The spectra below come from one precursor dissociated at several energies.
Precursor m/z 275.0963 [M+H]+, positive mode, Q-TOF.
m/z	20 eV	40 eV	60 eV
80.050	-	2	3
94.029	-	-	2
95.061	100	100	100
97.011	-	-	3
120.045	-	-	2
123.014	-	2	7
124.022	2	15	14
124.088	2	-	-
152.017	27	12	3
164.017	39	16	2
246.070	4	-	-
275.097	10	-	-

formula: C13H14N4OS
smiles: Cn1cc(CNCc2cnc(-c3ccco3)s2)cn1
